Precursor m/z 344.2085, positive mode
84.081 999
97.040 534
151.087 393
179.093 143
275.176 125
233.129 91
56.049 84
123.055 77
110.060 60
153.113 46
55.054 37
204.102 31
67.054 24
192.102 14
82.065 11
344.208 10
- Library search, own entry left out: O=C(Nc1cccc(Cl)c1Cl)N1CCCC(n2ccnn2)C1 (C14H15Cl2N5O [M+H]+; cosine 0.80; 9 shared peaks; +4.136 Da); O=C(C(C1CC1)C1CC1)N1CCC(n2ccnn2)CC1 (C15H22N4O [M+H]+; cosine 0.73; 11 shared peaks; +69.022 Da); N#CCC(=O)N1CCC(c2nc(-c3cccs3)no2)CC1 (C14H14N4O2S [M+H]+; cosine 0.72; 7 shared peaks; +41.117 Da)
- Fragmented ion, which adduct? [M+H]+
- Give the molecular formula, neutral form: C18H25N5O2
- Proposed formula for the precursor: C18H26N5O2+
- Signature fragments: 84.081 = tetrahydropyridinium (piperidine type)
- Substructures: urea, benzene ring, piperidine
- Structure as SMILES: CCCCOc1ccc(NC(=O)N2CCC(n3ccnn3)CC2)cc1
- Proper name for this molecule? N-(4-butoxyphenyl)-4-(1H-1,2,3-triazol-1-yl)piperidine-1-carboxamide
- Instrument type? Orbitrap ID-X
- Energy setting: NCE 30
